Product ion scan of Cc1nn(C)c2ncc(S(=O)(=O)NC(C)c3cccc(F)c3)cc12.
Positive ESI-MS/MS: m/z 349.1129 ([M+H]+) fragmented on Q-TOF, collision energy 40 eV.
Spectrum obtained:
strong (>30%): 147.0795 227.0604
medium (5-30%): 138.0719 146.0717 229.0569
weak (<5%): 123.0602 136.0871 164.0826
CCS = 172.4
